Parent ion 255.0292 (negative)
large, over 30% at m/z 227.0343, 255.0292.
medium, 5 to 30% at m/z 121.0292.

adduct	[M-H]-
formula	C14H8O5
fragments	227.0343 C13H7O4-; 121.0292 C7H5O2-
class	Anthraquinones
np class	Polyketides / Polycyclic aromatic polyketides
groups	ketone; phenol; benzene ring
smiles	O=C1c2ccccc2C(=O)c2c(O)c(O)cc(O)c21
name	Purpurin
main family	Rubiaceae
instrument	Orbitrap ID-X
collision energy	NCE 45
